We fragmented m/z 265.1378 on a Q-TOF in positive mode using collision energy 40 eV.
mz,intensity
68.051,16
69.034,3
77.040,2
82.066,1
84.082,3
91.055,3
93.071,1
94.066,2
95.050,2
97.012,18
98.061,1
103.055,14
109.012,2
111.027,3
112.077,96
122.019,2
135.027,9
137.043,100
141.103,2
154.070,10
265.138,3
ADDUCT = [M+H]+
NEUTRAL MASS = 264.1296
PRECURSOR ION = C14H21N2OS+
FRAGMENTS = 154.070 C8H12NS+; 137.043 C8H9S+; 135.027 C8H7S+; 112.077 C6H10NO+; 111.027 C6H7S+; 97.012 C5H5S+; 69.034 C4H5O+; 68.051 C4H6N+
FORMULA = C14H20N2OS
RDBE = 6
GROUPS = amide; secondary amine; pyrrolidine; thiophene
SMILES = O=C(CC1CCNC1)N1CCCC1c1ccsc1
